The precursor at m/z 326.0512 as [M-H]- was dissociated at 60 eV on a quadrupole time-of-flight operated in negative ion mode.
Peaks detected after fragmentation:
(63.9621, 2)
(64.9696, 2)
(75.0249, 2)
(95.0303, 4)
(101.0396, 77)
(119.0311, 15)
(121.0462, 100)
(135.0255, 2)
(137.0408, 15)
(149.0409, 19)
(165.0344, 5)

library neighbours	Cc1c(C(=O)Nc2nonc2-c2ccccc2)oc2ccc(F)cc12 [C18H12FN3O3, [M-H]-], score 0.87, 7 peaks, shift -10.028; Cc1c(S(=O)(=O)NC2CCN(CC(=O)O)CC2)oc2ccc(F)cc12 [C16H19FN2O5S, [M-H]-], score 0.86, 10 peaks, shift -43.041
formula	C14H14FNO5S
fragments	149.0409 C9H6FO-, 137.0408 C8H6FO-, 121.0462 C8H6F-, 119.0311 C8H4F-, 101.0396 C8H5-
rdbe	8
smiles	C=CCN(CC(=O)O)S(=O)(=O)c1oc2ccc(F)cc2c1C
